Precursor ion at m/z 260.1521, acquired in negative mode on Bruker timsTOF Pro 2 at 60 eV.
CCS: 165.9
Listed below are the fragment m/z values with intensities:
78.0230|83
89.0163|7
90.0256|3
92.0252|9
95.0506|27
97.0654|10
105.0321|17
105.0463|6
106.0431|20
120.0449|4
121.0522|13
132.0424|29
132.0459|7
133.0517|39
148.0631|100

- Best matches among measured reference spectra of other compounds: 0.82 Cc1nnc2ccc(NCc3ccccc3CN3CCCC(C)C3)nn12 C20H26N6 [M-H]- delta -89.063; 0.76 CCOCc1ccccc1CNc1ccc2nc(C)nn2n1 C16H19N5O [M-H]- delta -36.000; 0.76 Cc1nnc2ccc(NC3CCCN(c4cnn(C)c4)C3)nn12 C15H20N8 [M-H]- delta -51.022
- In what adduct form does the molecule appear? [M-H]-
- Monoisotopic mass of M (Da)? 261.1590
- Which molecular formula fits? C13H19N5O
- Annotation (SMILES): n1nc(C)n2nc(NCC3CCCCC3O)ccc12
